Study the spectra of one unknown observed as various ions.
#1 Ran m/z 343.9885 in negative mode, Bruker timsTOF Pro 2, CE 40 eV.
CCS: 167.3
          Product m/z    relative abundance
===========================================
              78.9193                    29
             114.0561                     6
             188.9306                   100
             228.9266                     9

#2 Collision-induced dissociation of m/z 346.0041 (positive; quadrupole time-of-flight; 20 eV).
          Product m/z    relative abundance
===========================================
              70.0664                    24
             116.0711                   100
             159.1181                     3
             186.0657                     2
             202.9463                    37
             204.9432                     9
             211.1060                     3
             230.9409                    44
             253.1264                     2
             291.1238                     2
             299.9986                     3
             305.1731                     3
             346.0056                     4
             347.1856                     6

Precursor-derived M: 344.9958 from 343.9885 as [M-H]-; 344.9968 from 346.0041 as [M+H]+.
formula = C11H12BrN3O5
fragments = from the [M-H]- precursor, 228.9266 C6H2BrN2O3-; 188.9306 C4H2BrN2O2-; 114.0561 C5H8NO2-; 78.9193 Br-
smiles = c1c(Br)c(=O)[nH]c(=O)n1CC(=O)N1CCCC1C(=O)O
name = (2R)-1-[2-(5-bromo-2,4-dioxo-1,2,3,4-tetrahydropyrimidin-1-yl)acetyl]pyrrolidine-2-carboxylic acid
